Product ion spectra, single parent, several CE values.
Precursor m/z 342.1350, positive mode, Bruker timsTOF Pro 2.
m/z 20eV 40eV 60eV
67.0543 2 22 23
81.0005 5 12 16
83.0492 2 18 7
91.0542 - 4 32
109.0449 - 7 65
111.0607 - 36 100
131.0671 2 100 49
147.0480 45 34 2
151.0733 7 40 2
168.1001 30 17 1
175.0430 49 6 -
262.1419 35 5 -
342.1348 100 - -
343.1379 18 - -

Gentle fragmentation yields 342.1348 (C14H23F3NO3S+) as the main ion, while stronger fragmentation makes 111.0607 (C7H8F+) the main ion.
Precursor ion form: [M+H]+. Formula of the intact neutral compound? C14H22F3NO3S. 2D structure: CS(=O)(=O)CC1(CC(=O)NC2CCCCC2C(F)(F)F)CC1.
